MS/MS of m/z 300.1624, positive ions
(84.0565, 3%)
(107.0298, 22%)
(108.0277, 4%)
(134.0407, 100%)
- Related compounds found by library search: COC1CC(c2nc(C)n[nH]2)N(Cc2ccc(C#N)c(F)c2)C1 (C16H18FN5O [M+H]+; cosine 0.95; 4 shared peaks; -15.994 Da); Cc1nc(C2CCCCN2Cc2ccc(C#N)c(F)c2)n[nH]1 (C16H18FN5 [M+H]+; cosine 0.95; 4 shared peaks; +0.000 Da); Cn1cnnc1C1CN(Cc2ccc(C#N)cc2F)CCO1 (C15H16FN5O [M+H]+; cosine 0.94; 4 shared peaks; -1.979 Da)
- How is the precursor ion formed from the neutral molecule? [M+H]+
- Determine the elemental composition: C16H18FN5
- Interpreted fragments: 134.0407 C8H5FN+, 107.0298 C7H4F+, 84.0565 C3H6N3+
- SMILES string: Cc1nc(C2CCCCN2Cc2ccc(C#N)cc2F)n[nH]1
- Instrument: Bruker timsTOF Pro 2
- Energy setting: 60 eV
- CCS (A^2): 172.5
